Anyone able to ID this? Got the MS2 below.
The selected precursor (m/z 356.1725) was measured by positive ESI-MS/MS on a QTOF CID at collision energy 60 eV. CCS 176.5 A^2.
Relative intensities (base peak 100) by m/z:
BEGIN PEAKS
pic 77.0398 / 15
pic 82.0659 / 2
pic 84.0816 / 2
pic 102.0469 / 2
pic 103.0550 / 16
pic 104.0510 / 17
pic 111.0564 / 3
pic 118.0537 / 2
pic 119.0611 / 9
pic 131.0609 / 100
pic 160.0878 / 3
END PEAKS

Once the [M+H]+ adduct is accounted for, M = 356.1725 - 1.0073 = 355.1652 Da.
Only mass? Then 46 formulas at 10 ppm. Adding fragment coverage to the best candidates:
C15H22FN5O4 -1.0 ppm, 100%
C18H21N5O3 +2.2 ppm, 100%
C16H26N3O4P -2.4 ppm, 100%
The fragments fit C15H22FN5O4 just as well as C18H21N5O3, but the true formula is C18H21N5O3 (+2.2 ppm, RDBE 11).
Consistent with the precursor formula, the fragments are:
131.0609 C8H7N2+, loss of C10H15N3O3
119.0611 C7H7N2+, loss of C11H15N3O3
111.0564 C5H7N2O+, loss of C13H15N3O2
104.0510 C7H6N+, loss of C11H16N4O3
77.0398 C6H5+, loss of C12H17N5O3; phenyl
Structural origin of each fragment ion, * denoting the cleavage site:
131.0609 *Cn1cc2ccccc2n1
119.0611 *n1cc2ccccc2n1
111.0564 *C(*)Oc1cnn(C)c1
We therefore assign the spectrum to CN(C(=O)Cn1cc2ccccc2n1)C1COCC1Oc1cnn(C)c1, a compound of formula C18H21N5O3.
